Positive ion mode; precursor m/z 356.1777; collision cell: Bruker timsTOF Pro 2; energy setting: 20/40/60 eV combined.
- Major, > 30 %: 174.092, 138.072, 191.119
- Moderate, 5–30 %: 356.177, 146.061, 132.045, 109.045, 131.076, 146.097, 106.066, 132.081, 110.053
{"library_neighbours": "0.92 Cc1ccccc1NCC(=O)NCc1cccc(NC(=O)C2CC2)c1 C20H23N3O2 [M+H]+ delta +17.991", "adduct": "[M+H]+", "neutral_mass": "355.1696", "formula": "C20H22FN3O2", "fragments": "138.072 C8H9FN+, 132.045 C8H6NO+, 109.045 C7H6F+", "rdbe": "11", "groups": "amide; aniline nitrogen; benzene ring; aryl fluoride", "smiles": "c1c(F)ccc(NCC(=O)NCc2cccc(NC(=O)C3CC3)c2)c1C"}
